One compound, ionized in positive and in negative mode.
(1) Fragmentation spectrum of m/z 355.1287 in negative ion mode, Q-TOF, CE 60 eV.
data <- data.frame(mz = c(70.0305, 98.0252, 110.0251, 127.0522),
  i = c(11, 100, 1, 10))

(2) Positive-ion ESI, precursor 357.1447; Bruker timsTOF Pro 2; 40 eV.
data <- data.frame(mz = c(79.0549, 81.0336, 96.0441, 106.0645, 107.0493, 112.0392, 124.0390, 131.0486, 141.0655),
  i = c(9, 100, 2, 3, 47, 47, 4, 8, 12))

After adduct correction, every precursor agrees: 356.1360 from 355.1287 as [M-H]-, 356.1374 from 357.1447 as [M+H]+.
{"formula": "C19H20N2O5", "fragments": "from the [M-H]- precursor, 127.0522 C5H7N2O2-; 98.0252 C4H4NO2-; 70.0305 C3H4NO-", "smiles": "C(c1ccco1)N1CC(C(=O)NC(CC(=O)O)c2ccccc2)CC1=O", "name": "3-({1-[(furan-2-yl)methyl]-5-oxopyrrolidin-3-yl}formamido)-3-phenylpropanoic acid"}
